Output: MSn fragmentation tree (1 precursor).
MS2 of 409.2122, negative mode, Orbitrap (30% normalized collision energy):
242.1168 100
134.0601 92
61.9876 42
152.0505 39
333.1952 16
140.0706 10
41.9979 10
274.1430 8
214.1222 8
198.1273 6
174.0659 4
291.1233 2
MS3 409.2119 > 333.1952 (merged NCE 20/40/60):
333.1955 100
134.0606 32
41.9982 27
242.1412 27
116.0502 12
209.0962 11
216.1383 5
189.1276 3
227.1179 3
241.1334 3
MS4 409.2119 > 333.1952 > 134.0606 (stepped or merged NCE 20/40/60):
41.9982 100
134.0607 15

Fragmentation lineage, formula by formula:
C24H29N2O4- -(C2H4O3)-> C22H25N2O- -(C14H17N)-> C8H8NO-
Q: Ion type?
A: [M-H]-
Q: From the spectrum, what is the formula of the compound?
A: C24H30N2O4
Q: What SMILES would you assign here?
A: COC(=O)C(CC(C)C)NC(=O)C(Cc1ccccc1)NC(=O)c1ccc(C)cc1
